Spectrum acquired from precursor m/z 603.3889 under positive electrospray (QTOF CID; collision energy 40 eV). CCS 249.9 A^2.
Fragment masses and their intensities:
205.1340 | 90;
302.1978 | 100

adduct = [2M+H]+
neutral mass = 301.1903
formula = C16H23N5O
precursor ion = C32H47N10O2+
rdbe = 8
smiles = COc1cccc(N2CCN(Cc3nnc(C)n3C)CC2)c1
